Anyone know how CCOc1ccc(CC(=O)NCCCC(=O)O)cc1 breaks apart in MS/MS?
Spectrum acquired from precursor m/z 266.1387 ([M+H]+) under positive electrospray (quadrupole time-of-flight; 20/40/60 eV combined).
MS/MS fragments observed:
mz_array = [107.0500,135.0813,86.0606,77.0389,104.0712,79.0546,87.0443];
intensity_array = [100.0,56.1,43.2,10.7,9.8,3.7,3.0];
